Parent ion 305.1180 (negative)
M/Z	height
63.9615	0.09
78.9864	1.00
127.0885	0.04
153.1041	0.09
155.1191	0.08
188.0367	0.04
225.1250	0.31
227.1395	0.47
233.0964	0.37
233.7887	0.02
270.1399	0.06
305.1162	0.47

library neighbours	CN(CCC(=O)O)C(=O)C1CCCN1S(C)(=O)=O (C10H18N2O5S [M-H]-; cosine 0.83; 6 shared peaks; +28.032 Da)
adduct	[M-H]-
neutral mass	306.1249
formula	C12H22N2O5S
groups	carboxylic acid; amide; sulfonamide; piperidine
smiles	CCN(CCC(=O)O)C(=O)C1CCCCN1S(C)(=O)=O
instrument	Bruker timsTOF Pro 2
collision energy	stepped 20/40/60 eV
ccs	178.4
